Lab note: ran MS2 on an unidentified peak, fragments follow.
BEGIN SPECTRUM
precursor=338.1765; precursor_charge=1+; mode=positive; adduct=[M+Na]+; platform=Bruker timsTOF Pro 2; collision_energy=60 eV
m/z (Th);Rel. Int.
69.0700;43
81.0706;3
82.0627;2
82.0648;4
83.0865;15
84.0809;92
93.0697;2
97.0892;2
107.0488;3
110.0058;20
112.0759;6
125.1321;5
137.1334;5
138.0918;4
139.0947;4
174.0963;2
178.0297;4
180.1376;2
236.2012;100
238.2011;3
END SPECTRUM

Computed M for [M+Na]+: 338.1765 - 22.9892 = 315.1873
Accurate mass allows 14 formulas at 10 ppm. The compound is C16H29NO3S (+1.5 ppm, 3 rings plus double bonds).
Product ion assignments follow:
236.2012 C15H26NO+, loss of CH3NaO2S
137.1334 C10H17+, loss of C6H12NNaO3S
125.1321 C9H17+, loss of C7H12NNaO3S
112.0759 C6H10NO+, loss of C10H19NaO2S
84.0809 C5H10N+, loss of C11H19NaO3S
83.0865 C6H11+, loss of C10H18NNaO3S
69.0700 C5H9+, loss of C11H20NNaO3S
Formula C16H29NO3S - structure CC1CC(C(=O)N2CCCC2CS(C)(=O)=O)CC(C)(C)C1.
